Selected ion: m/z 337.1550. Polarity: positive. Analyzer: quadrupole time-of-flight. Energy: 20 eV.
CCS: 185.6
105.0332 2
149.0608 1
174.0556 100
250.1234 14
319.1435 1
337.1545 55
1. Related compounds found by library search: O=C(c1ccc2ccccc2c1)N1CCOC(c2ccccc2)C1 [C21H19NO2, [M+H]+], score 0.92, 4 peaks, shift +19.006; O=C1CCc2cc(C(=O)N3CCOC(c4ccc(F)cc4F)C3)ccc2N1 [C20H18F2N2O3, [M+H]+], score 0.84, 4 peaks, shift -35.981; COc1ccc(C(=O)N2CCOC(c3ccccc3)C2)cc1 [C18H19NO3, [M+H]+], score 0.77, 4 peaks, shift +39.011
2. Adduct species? [M+H]+
3. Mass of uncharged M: 336.1474
4. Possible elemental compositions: C20H20N2O3 (+1.0 ppm), C9H22F2N4O7 (+6.2 ppm), C8H17F5N8O (+9.4 ppm); 53 CHNOPSFCl formulas within 10 ppm
5. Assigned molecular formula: C20H20N2O3
6. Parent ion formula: C20H21N2O3+
7. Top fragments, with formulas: 250.1234 C17H16NO+, 174.0556 C10H8NO2+
8. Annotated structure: O=C1CCc2cc(C(=O)N3CCOC(c4ccccc4)C3)ccc2N1
9. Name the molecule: 6-(2-phenylmorpholine-4-carbonyl)-1,2,3,4-tetrahydroquinolin-2-one
